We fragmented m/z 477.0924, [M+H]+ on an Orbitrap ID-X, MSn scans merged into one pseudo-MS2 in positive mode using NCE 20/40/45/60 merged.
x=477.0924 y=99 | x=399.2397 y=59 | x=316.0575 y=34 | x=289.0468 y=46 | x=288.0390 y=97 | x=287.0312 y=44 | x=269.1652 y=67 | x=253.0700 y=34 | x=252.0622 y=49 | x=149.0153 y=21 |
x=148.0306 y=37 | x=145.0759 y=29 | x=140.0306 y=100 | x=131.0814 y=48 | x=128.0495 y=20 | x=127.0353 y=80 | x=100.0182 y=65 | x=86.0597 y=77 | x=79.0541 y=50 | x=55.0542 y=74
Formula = C25H15ClF2N4O2
Precursor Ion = C25H16ClF2N4O2+
Fragments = 140.0306 C7H4F2N+; 100.0182 C7H2N+; 79.0541 C6H7+
Smiles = c1cc(Nc2ncc3c(n2)-c2ccc(Cl)cc2C(c2c(F)cccc2F)=NC3)ccc1C(=O)O
